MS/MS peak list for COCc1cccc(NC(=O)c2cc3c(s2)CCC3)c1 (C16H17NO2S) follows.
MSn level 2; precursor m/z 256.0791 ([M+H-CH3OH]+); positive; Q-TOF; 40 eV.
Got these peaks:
223.099 31
222.092 44
205.089 12
195.069 20
194.097 65
167.073 18
151.022 100 C8H7OS+
149.006 14 C8H5OS+
132.045 53 C8H6NO+
123.027 12 C7H7S+
104.050 20 C7H6N+
77.040 16 C6H5+
Ion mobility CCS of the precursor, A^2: 172.5
